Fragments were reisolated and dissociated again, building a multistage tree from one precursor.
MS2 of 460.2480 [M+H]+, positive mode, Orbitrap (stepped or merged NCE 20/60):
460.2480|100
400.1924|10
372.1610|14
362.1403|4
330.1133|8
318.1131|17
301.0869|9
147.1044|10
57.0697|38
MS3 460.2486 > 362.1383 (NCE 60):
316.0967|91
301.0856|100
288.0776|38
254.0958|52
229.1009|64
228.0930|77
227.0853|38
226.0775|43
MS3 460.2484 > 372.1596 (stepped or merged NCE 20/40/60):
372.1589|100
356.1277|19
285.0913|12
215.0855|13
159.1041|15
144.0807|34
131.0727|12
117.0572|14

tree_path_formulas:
C29H34NO4+ -(C7H14)-> C22H20NO4+
C29H34NO4+ -(C5H12O)-> C24H22NO3+
FORMULA: C29H33NO4
NAME: Trifarotene
SMILES: CC(C)(C)c1cc(-c2cc(-c3ccc(C(=O)O)cc3)ccc2OCCO)ccc1N1CCCC1
